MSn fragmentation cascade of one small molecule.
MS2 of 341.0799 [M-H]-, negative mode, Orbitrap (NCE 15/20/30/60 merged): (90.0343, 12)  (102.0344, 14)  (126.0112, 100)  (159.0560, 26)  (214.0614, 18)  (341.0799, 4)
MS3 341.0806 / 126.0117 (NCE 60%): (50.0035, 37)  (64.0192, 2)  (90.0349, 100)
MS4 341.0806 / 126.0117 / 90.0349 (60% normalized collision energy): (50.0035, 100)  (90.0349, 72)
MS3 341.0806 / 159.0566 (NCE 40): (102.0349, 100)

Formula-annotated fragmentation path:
C17H14ClN4O2-, minus C11H9N3O2 gives C6H5ClN-, minus ClH gives C6H4N-
C17H14ClN4O2-, minus C8H7ClN2O gives C9H7N2O-
Formula	C17H15ClN4O2
Smiles	Cn1nc(CNC(=O)Nc2ccccc2Cl)c2ccccc2c1=O
